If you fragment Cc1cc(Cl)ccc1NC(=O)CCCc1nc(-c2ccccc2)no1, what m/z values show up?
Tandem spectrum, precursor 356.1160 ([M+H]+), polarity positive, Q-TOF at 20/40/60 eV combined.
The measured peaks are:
ProductMz Int.
77.039 22
119.061 90
132.069 14
140.027 66
145.041 13
161.071 20
168.022 29
173.072 55
187.087 49
210.069 40
215.082 100
238.063 35
356.117 14
